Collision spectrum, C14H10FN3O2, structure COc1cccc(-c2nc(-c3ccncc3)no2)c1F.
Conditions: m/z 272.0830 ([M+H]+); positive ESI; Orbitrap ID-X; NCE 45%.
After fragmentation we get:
strong (>30%): 121.039
medium (5-30%): 229.064 257.059 [C13H8FN3O2+]
weak (<5%): 272.083 [C14H11FN3O2+]
